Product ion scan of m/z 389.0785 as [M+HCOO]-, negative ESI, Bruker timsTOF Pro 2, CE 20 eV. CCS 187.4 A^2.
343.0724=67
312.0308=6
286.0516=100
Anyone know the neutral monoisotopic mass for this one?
344.0807
Formulas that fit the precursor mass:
C14H18Cl2N4O2 (-1.1 ppm), C10H16ClF3N6S (+1.5 ppm), C18H17FN2S2 (-4.1 ppm), C11H17N6O3PS (-5.1 ppm), C14H23Cl2FO2S (+6.7 ppm); 106 CHNOPSFCl formulas within 10 ppm
Molecular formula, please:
C14H18Cl2N4O2
Structure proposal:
CNC(=O)NCC(=O)NC1CCN(c2ccc(Cl)cc2Cl)C1
Title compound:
N-[1-(2,4-dichlorophenyl)pyrrolidin-3-yl]-2-[(methylcarbamoyl)amino]acetamide
